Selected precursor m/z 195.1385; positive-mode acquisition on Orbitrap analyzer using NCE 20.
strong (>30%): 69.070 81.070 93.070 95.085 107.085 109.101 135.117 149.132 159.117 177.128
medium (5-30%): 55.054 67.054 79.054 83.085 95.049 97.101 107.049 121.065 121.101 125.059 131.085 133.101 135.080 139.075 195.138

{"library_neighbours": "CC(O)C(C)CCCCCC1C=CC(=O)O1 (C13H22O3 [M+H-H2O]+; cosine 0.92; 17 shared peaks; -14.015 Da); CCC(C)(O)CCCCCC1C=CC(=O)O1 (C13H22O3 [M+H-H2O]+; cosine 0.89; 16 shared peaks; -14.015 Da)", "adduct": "[M+H-H2O]+", "neutral_mass": "212.1412", "formula": "C12H20O3", "class": "Organoheterocyclic compounds > Dihydrofurans > Furanones", "smiles": "C(C)(C)(O)CCCCCC1C=CC(=O)O1", "name": "5-(6-Methyl-6-hydroxyheptyl)furan-2(5H)-one"}
